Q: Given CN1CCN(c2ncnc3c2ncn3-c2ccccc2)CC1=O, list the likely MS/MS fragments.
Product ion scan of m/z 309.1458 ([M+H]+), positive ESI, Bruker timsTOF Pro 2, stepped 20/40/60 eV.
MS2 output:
ms2 = {309.1472: (100, "C16H17N6O+"), 281.1515: (15, "C15H17N6+"), 252.1036: 20, 251.1059: (2, "C13H11N6+"), 250.1089: (2, "C14H12N5+"), 238.1094: (36, "C13H12N5+"), 226.1095: (2, "C12H12N5+"), 224.0937: (35, "C12H10N5+"), 212.0955: (3, "C11H10N5+"), 211.0974: 5, 197.0827: (8, "C11H9N4+"), 195.0672: (9, "C11H7N4+"), 170.0717: 3, 168.0564: 7, 141.0471: 5, 116.0502: 4}
Ion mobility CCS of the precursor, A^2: 176.3
